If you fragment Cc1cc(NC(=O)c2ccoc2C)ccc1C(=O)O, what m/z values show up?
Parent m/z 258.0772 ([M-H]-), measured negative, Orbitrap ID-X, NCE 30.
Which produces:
major, above 30% of base peak: [214.0865 [C13H12NO2-]]
moderate, 5-30%: [258.0762 [C14H12NO4-], 186.0916 [C12H12NO-], 150.0553 [C8H8NO2-], 106.0657 [C7H8N-], 81.0341 [C5H5O-]]
minor, below 5%: [230.0813 [C13H12NO3-], 176.0346 [C9H6NO3-], 172.0760 [C11H10NO-], 171.0682 [C11H9NO-], 132.0449 [C8H6NO-], 41.9981 [CNO-]]
